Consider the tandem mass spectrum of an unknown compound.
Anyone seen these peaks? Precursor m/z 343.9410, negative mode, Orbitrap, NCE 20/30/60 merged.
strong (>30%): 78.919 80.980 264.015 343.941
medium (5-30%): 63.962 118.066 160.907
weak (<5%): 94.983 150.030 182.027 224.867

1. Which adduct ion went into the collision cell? [M-H]-
2. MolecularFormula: C12H12BrNO2S2
3. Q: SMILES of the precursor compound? CC(NS(=O)(=O)c1ccc(Br)s1)c1ccccc1
4. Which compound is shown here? 5-bromo-N-(1-phenylethyl)thiophene-2-sulfonamide
